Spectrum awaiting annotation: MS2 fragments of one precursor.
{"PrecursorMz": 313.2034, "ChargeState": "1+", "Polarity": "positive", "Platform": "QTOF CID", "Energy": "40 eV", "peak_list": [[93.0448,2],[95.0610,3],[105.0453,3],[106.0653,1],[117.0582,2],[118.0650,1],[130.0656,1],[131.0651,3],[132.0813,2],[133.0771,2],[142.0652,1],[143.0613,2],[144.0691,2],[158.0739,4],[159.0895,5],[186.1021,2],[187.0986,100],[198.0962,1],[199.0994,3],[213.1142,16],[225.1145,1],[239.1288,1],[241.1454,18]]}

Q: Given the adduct [M+H]+, what is the neutral mass? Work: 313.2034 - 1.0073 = 312.1961 Da.
Against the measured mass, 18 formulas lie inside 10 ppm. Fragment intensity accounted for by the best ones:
C18H24N4O +3.6 ppm, 93%
C8H22F2N10O +4.8 ppm, 82%
C10H28N6O3S +5.6 ppm, 82%
C17H28O5 +7.8 ppm, 77%
C18H24N4O explains the most fragment signal, so it is taken as the formula (+3.6 ppm, 9 rings plus double bonds).
Product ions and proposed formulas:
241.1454 C14H17N4+, loss of C4H8O
213.1142 C12H13N4+, loss of C6H12O
187.0986 C10H11N4+, loss of C8H14O
158.0739 C9H8N3+, loss of C9H17NO
Pieces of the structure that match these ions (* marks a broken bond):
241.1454 *C1CCN(c2cccc(-n3cc(C)cn3)n2)CC1
158.0739 *c1cccc(-n2cc(C)cn2)n1
On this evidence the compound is 2-(4-cyclobutoxypiperidin-1-yl)-6-(4-methyl-1H-pyrazol-1-yl)pyridine (C18H24N4O), SMILES Cc1cnn(-c2cccc(N3CCC(OC4CCC4)CC3)n2)c1.
